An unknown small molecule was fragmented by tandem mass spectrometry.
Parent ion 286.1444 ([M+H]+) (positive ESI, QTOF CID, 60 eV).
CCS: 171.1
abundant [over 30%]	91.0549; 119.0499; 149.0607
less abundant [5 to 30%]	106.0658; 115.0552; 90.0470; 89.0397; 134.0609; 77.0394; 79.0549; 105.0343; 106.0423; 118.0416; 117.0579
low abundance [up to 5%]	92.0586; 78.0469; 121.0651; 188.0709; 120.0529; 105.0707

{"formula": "C17H19NO3", "smiles": "COC(=O)c1cccc(CNC(=O)C2CC3C=CC2C3)c1", "name": "methyl 3-[({bicyclo[2.2.1]hept-5-en-2-yl}formamido)methyl]benzoate"}
